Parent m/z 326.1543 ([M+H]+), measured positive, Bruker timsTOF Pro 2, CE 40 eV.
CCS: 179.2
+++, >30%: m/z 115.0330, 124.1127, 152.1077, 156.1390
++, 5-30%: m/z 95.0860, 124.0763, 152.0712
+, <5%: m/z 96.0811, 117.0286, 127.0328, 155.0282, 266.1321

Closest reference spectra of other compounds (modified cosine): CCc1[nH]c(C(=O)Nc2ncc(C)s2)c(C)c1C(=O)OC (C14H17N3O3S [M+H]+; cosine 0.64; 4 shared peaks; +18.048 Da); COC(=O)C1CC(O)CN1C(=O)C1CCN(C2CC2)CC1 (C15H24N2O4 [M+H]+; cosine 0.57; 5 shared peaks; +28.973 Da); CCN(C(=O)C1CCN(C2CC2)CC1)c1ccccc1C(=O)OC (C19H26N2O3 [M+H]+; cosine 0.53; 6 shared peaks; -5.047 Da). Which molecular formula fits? C15H23N3O3S. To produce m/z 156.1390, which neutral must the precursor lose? C6H6N2O2S. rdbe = 6. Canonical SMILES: COC(=O)C1(NCC(=O)Nc2nc(C)cs2)CCC(C)CC1.
